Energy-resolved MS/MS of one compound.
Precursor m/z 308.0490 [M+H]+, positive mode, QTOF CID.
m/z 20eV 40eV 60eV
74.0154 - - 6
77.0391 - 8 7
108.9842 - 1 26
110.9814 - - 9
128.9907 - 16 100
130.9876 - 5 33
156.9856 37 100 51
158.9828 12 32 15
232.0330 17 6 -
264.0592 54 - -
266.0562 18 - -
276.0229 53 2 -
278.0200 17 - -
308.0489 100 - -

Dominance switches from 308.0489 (C15H12ClFNO3+) to 128.9907 (C6H3ClF+) across the collision energy range.
FRAGMENTS: 276.0229 C14H8ClFNO2+, 264.0592 C14H12ClFNO+, 232.0330 C13H8ClFN+, 156.9856 C7H3ClFO+, 128.9907 C6H3ClF+, 108.9842 C6H2Cl+
FORMULA: C15H11ClFNO3
SMILES: COC(=O)c1ccc(NC(=O)c2cc(Cl)ccc2F)cc1
